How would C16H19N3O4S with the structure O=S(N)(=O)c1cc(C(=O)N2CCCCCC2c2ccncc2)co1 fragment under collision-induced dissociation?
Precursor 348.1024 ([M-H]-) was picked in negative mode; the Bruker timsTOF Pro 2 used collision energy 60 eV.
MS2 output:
+, below 5%	78.034 [C5H4N-] / 79.956 [O3S-] / 185.077 / 209.076
++, 5-30%	79.981 [H2NO2S-] / 185.072 [C11H9N2O-] / 190.087 [C11H12NO2-]
+++, above 30% of base peak	77.966 [NO2S-]
CCS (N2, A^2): 186.9
